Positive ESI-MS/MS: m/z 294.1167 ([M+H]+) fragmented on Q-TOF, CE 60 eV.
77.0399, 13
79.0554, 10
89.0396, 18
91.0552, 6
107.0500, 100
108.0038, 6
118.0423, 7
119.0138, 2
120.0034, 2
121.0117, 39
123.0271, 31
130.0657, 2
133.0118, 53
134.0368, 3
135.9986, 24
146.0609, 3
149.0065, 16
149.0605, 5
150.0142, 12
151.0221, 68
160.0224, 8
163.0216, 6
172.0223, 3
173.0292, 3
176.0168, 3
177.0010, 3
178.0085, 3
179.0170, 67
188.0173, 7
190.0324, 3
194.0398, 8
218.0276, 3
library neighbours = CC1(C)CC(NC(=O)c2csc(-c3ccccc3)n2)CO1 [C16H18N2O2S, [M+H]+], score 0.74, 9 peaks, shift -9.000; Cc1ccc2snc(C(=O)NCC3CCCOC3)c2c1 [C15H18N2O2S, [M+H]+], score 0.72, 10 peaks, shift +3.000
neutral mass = 293.1086
formula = C15H19NO3S
fragments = 107.0500 C7H7O+; 89.0396 C7H5+; 77.0399 C6H5+
diagnostic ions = 77.0399 = phenyl
smiles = COc1ccc(-c2csc(COC(C)C)n2)cc1OC
